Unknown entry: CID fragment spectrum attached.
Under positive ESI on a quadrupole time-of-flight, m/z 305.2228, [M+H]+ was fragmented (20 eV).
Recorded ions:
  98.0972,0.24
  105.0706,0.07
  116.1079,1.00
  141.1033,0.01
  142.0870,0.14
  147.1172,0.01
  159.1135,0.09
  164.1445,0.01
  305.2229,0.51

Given [M+H]+, one obtains M = 305.2228 - 1.0073 = 304.2155 Da.
Against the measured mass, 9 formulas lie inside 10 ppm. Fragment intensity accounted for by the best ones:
C11H28N8S -0.8 ppm, 25%
C18H28N2O2 +1.5 ppm, 100%
C15H29FN2O3 -2.3 ppm, 94%
C11H25FN8O +6.5 ppm, 86%
C15H32N2O2S -9.6 ppm, 94%
The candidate C18H28N2O2 wins on explained fragment intensity; error +1.5 ppm, RDBE 6.
Annotated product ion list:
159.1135 C7H15N2O2+, loss of C11H14
142.0870 C7H12NO2+, loss of C11H17N
116.1079 C6H14NO+, loss of C12H15NO
105.0706 C8H9+, loss of C10H20N2O2
98.0972 C6H12N+, loss of C12H17NO2
Compound: CCC(Cc1ccc(C)cc1)NC(=O)N1CCC(C(C)O)C1; Formula: C18H28N2O2
